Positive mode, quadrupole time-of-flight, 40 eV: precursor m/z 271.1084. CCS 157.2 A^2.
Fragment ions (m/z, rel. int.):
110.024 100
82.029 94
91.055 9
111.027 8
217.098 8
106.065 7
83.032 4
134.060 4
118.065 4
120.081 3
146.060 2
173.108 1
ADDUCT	[M+H-CH3OH]+
FORMULA	C16H18N2O4
SMILES	n1oc(C(=O)N(CCC(=O)OC)c2ccccc2C)cc1C
NAME	methyl 3-[1-(3-methyl-1,2-oxazol-5-yl)-N-(2-methylphenyl)formamido]propanoate
